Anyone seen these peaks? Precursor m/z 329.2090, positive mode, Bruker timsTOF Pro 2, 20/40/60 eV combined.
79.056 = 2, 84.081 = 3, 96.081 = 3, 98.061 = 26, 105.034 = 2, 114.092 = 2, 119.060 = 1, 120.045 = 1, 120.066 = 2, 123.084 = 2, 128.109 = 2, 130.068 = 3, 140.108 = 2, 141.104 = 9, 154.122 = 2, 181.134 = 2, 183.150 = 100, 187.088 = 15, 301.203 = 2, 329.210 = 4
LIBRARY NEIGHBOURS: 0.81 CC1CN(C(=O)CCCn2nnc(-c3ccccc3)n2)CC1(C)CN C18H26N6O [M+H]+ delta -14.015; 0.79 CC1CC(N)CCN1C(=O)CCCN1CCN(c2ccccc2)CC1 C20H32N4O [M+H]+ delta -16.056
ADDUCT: [M+H]+
FORMULA: C17H24N6O
FRAGMENTS: 183.150 C10H19N2O+, 141.104 C7H13N2O+, 98.061 C5H8NO+, 84.081 C5H10N+
SMILES: CC1CC(N)CCN1C(=O)CCCn1nnc(-c2ccccc2)n1
NAME: 1-(4-amino-2-methylpiperidin-1-yl)-4-(5-phenyl-2H-1,2,3,4-tetrazol-2-yl)butan-1-one
